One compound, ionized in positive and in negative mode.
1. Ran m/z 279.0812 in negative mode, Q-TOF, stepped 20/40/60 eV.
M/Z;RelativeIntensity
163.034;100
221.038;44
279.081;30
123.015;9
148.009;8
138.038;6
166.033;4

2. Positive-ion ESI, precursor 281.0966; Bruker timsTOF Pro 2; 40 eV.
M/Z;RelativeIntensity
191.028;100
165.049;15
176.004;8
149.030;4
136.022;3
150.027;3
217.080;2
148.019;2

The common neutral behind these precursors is 280.0885 from 279.0812 as [M-H]-, 280.0893 from 281.0966 as [M+H]+.
Molecular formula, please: C13H16N2O3S. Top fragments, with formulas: from the [M+H]+ precursor, 191.028 C9H7N2OS+, 176.004 C8H4N2OS+, 165.049 C8H9N2S+. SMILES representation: Cn1c(=NC(=O)C(O)C(C)(C)O)sc2ccccc21.
